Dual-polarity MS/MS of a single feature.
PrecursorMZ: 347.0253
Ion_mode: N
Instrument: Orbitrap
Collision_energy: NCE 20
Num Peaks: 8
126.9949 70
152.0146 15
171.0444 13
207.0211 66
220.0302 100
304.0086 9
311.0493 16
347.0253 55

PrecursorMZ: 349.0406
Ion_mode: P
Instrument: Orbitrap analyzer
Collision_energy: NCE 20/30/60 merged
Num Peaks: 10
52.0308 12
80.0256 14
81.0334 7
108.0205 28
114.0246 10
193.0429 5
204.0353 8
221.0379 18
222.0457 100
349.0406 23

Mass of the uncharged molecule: 348.0326 from 347.0253 as [M-H]-, 348.0333 from 349.0406 as [M+H]+.
- Suggest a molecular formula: C16H13ClN2O3S
- Assign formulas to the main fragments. from the [M+H]+ precursor, 222.0457 C10H10N2O2S+, 221.0379 C10H9N2O2S+, 204.0353 C10H8N2OS+, 114.0246 C4H6N2S+, 52.0308 C4H4+
- Output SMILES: Cc1cnc(NC(=O)c2ccc(COc3ccccc3Cl)o2)s1
